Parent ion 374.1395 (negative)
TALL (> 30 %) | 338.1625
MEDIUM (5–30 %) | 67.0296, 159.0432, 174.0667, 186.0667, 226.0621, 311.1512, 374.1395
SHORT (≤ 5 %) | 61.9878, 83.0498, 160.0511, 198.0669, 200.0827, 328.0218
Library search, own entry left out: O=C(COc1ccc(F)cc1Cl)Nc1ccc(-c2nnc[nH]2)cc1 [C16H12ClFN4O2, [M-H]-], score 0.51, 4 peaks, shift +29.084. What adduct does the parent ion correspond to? [M+Cl]-. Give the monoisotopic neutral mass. 339.1695. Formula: C18H21N5O2. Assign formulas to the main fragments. 338.1625 C18H20N5O2-; 311.1512 C17H19N4O2-; 67.0296 C3H3N2-. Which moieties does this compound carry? alcohol, methoxy, benzene ring, imidazole, pyrimidine. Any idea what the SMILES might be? COc1cccc2c(NC3CC(Cn4ccnc4)CC3O)ncnc12. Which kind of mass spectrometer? Orbitrap ID-X, MSn scans merged into one pseudo-MS2. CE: NCE 15/20/40/60 merged.
